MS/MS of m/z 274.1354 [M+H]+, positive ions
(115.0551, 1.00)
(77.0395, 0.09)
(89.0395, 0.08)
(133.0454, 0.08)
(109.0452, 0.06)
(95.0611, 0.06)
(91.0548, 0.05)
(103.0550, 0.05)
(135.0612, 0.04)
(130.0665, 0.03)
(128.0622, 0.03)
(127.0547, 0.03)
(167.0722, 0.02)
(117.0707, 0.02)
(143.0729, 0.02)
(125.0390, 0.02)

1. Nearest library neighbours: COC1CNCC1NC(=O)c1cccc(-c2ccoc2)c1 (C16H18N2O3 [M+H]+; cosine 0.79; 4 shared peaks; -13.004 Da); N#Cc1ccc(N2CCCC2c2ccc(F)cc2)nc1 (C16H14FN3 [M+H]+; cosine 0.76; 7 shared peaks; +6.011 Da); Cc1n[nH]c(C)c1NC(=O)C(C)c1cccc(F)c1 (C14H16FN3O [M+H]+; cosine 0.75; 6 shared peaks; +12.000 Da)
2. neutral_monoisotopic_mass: 273.1277
3. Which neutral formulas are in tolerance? C17H20ClN (-1.1 ppm), C15H16FN3O (+1.4 ppm), C7H20FN5O3S (+3.8 ppm), C8H13F2N9 (+7.1 ppm); 16 CHNOPSFCl formulas within 10 ppm
4. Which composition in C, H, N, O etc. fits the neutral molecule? C15H16FN3O
5. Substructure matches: amide; benzene ring; pyrazole
6. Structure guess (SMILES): [nH]1nc(C)c(NC(=O)C2CC2(F)c2ccccc2)c1C
7. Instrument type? Bruker timsTOF Pro 2
8. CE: 60 eV
9. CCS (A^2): 169.2
